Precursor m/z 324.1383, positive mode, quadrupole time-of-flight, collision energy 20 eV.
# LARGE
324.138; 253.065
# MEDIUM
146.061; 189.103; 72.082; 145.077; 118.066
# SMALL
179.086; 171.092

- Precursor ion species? [M+H]+
- What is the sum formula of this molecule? C15H21N3O3S
- Give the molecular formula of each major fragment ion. 253.065 C11H13N2O3S+; 189.103 C11H13N2O+; 146.061 C9H8NO+; 145.077 C9H9N2+; 118.066 C8H8N+; 72.082 C4H10N+
- What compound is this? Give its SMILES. O=C(NCCS(=O)(=O)N1CCCC1)C1CC1c1cccnc1
- What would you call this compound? rac-(1R,2R)-2-(pyridin-3-yl)-N-[2-(pyrrolidine-1-sulfonyl)ethyl]cyclopropane-1-carboxamide
